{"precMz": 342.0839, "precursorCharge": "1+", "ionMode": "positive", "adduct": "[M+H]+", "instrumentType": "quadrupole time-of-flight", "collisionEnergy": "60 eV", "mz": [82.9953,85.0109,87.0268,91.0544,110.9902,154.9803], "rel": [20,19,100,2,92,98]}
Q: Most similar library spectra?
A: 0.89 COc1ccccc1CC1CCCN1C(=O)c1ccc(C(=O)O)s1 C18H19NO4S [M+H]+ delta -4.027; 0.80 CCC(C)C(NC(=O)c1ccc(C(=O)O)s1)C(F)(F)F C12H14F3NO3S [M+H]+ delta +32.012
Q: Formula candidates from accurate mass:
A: C13H13F2N5O2S (+2.4 ppm), C15H19NO4S2 (+3.1 ppm), C13H10F3N5O3 (+8.9 ppm); 89 CHNOPSFCl formulas within 10 ppm
Q: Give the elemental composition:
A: C15H19NO4S2
Q: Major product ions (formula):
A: 154.9803 C6H3O3S+; 110.9902 C5H3OS+; 87.0268 C4H7S+; 85.0109 C4H5S+; 82.9953 C4H3S+
Q: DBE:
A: 7
Q: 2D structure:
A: O=C(O)c1ccc(C(=O)N(CC2CCCO2)C2CCSC2)s1
